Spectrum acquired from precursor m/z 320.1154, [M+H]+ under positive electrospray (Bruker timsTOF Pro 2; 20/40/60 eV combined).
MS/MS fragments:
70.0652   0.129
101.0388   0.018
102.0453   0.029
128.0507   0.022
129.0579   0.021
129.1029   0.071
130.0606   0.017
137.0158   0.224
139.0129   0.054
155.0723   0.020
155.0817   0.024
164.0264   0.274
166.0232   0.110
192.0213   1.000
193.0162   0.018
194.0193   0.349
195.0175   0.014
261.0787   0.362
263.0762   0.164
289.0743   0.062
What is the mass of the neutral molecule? 319.1088
Peak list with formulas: 261.0787 C14H14ClN2O+, 192.0213 C10H7ClNO+, 164.0264 C9H7ClN+
State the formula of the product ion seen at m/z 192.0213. C10H7ClNO+
Interpret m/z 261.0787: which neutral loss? C2H5NO
Neutral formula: C16H18ClN3O2
Compound: (2S)-1-(3-chloro-5-methyl-1H-indole-2-carbonyl)-N-methylpyrrolidine-2-carboxamide
Structure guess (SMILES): c1c(C)ccc2[nH]c(C(=O)N3CCCC3C(=O)NC)c(Cl)c12
